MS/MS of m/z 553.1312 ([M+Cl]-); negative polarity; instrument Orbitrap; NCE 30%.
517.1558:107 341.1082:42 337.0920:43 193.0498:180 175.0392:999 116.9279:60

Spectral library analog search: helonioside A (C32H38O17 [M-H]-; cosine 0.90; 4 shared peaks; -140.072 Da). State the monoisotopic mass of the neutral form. 518.1636. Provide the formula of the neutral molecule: C22H30O14. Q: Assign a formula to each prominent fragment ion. 517.1558 C22H29O14-; 341.1082 C12H21O11-; 337.0920 C16H17O8-; 193.0498 C10H9O4-; 175.0392 C10H7O3-. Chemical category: Hydroxycinnamic acids and derivatives. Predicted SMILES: COc1cc(C=CC(=O)OC2C(O)C(CO)OC2(CO)OC2OC(CO)C(O)C(O)C2O)ccc1O. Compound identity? Sibiricose A5. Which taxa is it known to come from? Polygala tenuifolia, Polygala sibirica, Polygala arillata.
